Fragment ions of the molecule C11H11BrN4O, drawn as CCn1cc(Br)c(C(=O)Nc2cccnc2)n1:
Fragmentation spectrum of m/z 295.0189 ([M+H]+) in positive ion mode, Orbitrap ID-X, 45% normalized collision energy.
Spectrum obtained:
295.0194	5 C11H12BrN4O+
200.9660	9 C6H6BrN2O+
174.9868	85 C5H8BrN2+
172.9348	6 C4H2BrN2O+
146.9554	100 C3H4BrN2+
121.0397	88 C6H5N2O+
96.0682	3 C5H8N2+
96.0445	19
95.0603	2 C5H7N2+
68.0369	3
